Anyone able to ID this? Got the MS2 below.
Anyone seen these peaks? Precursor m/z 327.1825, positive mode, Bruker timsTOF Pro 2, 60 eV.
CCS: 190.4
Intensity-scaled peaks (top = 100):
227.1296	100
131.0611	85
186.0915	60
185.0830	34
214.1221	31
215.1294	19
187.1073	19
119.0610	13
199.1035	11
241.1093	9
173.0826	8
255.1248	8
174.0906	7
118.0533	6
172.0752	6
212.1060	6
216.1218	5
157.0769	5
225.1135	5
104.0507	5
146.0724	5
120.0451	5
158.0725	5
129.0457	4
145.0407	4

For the [M+H]+ case the neutral comes to 327.1825 - 1.0073 = 326.1752 Da.
32 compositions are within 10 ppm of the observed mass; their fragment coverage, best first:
C18H22N4O2 +2.9 ppm, 92%
C11H19FN10O +7.6 ppm, 90%
C10H26N6O4S +4.9 ppm, 62%
Note: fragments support C18H22N4O2 best. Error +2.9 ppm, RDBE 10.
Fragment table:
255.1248 C14H15N4O+, loss of C4H8O
241.1093 C13H13N4O+, loss of C5H10O
227.1296 C13H15N4+, loss of C5H8O2
215.1294 C12H15N4+, loss of C6H8O2
186.0915 C12H12NO+, loss of C6H11N3O
185.0830 C10H9N4+, loss of C8H14O2
174.0906 C11H12NO+, loss of C7H11N3O
173.0826 C9H9N4+, loss of C9H14O2
172.0752 C11H10NO+, loss of C7H13N3O
Structural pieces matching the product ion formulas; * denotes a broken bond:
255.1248 *CC(=O)Nc1ccc(-c2nnc3n2CCCC3)cc1
241.1093 *C(=O)Nc1ccc(-c2nnc3n2CCCC3)cc1
215.1294 *Nc1ccc(-c2nnc3n2CCCC3)cc1
In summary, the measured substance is O=C(COCC1CC1)Nc1ccc(-c2nnc3n2CCCC3)cc1, of composition C18H22N4O2.
